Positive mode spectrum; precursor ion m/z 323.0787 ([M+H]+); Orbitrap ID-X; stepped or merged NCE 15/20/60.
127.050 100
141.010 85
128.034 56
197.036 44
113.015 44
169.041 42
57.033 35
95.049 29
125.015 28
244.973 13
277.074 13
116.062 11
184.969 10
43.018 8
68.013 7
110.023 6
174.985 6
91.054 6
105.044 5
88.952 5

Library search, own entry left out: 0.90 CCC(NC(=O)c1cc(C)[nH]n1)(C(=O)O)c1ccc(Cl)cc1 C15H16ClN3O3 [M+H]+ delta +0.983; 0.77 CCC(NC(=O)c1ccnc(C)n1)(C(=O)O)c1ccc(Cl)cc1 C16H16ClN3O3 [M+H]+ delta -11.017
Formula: C15H15ClN2O4
What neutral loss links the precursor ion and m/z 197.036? C5H6N2O2
Assigned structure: CCC(NC(=O)c1ncoc1C)(C(=O)O)c1ccc(Cl)cc1
